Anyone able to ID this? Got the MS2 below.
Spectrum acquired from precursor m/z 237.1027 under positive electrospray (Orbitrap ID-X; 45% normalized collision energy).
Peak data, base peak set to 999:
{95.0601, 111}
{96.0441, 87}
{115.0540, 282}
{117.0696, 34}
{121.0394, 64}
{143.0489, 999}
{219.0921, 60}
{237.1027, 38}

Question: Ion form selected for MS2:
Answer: [M+H]+
Question: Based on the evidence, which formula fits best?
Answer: C15H12N2O
Question: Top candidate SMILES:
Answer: O=C1N=C2C=CC=CN2C12Cc1ccccc1C2
